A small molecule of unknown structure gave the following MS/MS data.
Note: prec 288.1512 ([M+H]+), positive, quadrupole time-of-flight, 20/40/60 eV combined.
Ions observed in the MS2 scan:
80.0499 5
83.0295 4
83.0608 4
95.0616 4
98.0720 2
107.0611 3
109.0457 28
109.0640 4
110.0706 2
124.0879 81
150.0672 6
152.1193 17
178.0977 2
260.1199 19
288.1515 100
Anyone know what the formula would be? C16H18FN3O
Propose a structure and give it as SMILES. Cn1nc(C2CCC2)cc1NC(=O)Cc1cccc(F)c1
